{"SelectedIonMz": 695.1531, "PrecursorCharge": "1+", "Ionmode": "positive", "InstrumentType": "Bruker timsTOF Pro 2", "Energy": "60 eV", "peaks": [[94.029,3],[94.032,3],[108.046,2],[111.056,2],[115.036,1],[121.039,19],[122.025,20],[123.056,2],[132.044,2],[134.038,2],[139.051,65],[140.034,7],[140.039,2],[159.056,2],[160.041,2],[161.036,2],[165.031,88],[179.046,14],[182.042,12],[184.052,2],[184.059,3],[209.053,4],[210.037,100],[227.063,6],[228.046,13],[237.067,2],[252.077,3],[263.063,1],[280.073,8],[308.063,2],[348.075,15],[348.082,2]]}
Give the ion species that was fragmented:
[2M+H]+
Molecular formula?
C16H11F2N3O4
Major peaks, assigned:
210.037 C10H6F2NO2+; 139.051 C6H7N2O2+; 121.039 C6H5N2O+
SMILES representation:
c1(NC(=O)c2cc[nH]c(=O)c2)cc(-c2ccc(OC(F)F)cc2)no1
